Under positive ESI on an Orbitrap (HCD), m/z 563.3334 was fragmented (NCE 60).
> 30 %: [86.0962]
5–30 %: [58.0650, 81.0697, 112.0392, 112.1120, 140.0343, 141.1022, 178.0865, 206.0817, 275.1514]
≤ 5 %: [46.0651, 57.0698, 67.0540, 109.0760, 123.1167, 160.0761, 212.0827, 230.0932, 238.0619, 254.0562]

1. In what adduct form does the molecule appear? [M+H]+
2. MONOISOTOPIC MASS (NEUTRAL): 562.3268
3. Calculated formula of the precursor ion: C31H43N6O4+
4. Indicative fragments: 57.0698 = butyl cation
5. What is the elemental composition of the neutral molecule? C31H42N6O4
6. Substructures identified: amide; tertiary amine; urea; benzene ring; pyridine; piperidine
7. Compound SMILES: CCN1C(C)(C)CC(Oc2ccc(C(=O)Nc3ccc(NC(=O)Nc4cc(C(C)(C)C)on4)cc3)nc2)CC1(C)C
